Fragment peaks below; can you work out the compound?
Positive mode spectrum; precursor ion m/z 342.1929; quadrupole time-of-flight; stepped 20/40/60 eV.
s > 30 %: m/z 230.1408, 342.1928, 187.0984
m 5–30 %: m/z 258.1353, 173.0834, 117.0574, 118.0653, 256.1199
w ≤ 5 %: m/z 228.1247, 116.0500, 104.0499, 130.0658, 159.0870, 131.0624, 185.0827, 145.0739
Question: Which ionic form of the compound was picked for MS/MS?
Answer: [M+H]+
Question: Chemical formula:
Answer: C18H23N5O2
Question: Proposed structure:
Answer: c1(-c2cc(N3CCN(C(=O)C(O)C4CCC4)CC3)[nH]n2)cccnc1
